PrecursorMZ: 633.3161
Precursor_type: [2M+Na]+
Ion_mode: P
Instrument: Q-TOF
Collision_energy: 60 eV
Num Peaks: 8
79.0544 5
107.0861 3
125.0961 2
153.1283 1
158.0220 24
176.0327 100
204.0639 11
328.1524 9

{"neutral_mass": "305.1627", "precursor_ion": "C34H46N2NaO8+", "fragments": "204.0639 C9H11NNaO3+; 176.0327 C7H7NNaO3+; 158.0220 C7H5NNaO2+", "formula": "C17H23NO4", "rdbe": "7", "groups": "ester; pyridine", "smiles": "CCOC1CC(OC(=O)c2ccc(C)[nH]c2=O)C12CCCC2", "name": "3-ethoxyspiro[3.4]octan-1-yl 6-methyl-2-oxo-1,2-dihydropyridine-3-carboxylate"}
